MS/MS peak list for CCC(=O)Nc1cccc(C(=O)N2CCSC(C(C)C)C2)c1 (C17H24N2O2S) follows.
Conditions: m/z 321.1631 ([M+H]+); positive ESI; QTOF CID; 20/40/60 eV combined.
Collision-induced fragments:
92.050 58 C6H6N+
120.082 42 C8H10N+
133.053 22 C8H7NO+
148.077 176 C9H10NO+
176.072 999 C10H10NO2+
321.163 127 C17H25N2O2S+
